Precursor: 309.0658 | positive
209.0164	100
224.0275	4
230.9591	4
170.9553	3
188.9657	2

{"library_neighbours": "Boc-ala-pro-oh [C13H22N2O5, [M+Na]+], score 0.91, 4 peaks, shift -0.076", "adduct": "[M+H]+", "formula": "C12H10ClFN6O", "smiles": "Nc1nnnn1NCc1ccc(-c2ccc(F)c(Cl)c2)o1", "instrument": "Orbitrap ID-X", "collision_energy": "20% (normalized)"}
